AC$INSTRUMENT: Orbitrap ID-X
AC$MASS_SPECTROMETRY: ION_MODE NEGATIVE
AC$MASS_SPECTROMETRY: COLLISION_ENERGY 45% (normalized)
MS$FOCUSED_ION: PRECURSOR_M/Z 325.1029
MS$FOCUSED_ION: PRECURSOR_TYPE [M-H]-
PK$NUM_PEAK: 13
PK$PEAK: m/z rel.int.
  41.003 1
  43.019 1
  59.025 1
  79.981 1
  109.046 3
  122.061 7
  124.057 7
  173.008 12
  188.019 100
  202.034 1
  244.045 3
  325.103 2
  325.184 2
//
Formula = C15H19FN2O3S
Smiles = Cc1cc(S(=O)(=O)NCCC(O)c2cccn2C)ccc1F
